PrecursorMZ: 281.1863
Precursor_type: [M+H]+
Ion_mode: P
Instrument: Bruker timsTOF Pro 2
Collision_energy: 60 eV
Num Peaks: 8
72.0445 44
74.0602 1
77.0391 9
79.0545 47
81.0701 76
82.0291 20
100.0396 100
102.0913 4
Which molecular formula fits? C15H24N2O3
Can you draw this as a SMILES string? CCCCC(=O)NC1CCC(N2C(=O)CCC2=O)CC1
